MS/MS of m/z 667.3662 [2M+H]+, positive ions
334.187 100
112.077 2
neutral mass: 333.1801
formula: C16H23N5O3
precursor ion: C32H47N10O6+
rdbe: 8
smiles: Cc1noc(C)c1C(=O)NCC1OCCN(C)C1c1cncn1C
instrument: Bruker timsTOF Pro 2
collision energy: 20 eV
ccs: 242.1
